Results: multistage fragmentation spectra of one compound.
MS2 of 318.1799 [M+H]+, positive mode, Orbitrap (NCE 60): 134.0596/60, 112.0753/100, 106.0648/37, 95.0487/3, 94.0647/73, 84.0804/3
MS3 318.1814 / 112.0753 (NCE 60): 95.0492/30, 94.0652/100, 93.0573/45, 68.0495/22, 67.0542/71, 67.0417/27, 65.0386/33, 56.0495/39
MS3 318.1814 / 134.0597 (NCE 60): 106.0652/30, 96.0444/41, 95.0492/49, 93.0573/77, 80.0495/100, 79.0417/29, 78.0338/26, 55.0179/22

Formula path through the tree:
C17H24N3O3+, minus C11H14N2O2 gives C6H10NO+
C17H24N3O3+, minus C9H16N2O2 gives C8H8NO+
formula	C17H23N3O3
smiles	CN(C)C(=O)C1CC2OCCC2N1C(=O)CCc1cccnc1
